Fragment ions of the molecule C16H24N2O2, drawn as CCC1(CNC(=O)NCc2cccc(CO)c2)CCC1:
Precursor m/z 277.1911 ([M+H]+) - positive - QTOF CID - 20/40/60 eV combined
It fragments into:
77.039/20
91.055/19
93.070/7
95.086/20
103.055/7
105.070/22
112.113/100
120.081/32
121.065/27
146.061/6
163.087/9
259.181/12
